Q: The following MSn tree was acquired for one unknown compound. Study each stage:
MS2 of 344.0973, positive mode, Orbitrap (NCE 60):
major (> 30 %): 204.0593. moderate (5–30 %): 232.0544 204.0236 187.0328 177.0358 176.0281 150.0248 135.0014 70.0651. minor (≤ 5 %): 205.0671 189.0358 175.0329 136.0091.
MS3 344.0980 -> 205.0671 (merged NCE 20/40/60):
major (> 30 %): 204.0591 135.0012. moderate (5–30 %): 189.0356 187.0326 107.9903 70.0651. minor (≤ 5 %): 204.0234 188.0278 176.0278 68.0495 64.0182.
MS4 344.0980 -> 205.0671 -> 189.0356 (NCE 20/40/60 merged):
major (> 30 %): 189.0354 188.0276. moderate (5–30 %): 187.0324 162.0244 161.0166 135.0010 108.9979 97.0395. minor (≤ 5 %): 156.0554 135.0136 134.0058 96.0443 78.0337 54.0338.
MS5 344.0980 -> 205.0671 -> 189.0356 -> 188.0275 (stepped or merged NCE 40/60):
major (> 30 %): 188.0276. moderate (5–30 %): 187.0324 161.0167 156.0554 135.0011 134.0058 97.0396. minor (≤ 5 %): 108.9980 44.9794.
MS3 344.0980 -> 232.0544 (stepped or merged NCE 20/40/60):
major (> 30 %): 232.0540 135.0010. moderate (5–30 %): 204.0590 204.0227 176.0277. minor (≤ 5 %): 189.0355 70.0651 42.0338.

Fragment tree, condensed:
C16H15FN5OS+ -(C5H5FN2)-> C11H10N3OS+
Question: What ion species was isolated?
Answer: [M+H]+
Question: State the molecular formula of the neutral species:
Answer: C16H14FN5OS
Question: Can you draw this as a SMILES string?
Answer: O=C(Nc1ccncc1F)C1CCCN1c1ncnc2sccc12
